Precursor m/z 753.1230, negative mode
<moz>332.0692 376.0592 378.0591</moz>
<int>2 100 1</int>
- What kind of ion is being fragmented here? [2M-H]-
- Anyone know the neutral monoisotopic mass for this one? 377.0657
- Neutral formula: C14H14F3N3O4S
- Instrument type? Bruker timsTOF Pro 2
- CE: 40 eV
- Collision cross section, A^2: 242.5
